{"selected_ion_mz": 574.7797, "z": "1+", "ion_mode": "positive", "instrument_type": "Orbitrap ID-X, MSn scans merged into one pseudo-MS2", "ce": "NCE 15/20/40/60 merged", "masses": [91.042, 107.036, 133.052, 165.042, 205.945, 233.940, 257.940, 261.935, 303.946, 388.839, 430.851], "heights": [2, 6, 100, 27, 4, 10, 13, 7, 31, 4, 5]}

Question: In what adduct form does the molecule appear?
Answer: [M+NH4]+
Question: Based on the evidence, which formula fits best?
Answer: C9H6I3NO3
Question: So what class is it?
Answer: Benzoic acids and derivatives
Question: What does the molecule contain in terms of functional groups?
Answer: carboxylic acid, amide, benzene ring
Question: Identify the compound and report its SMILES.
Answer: CC(=O)Nc1c(I)cc(I)c(C(=O)O)c1I
Question: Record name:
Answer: Acetrizoic acid
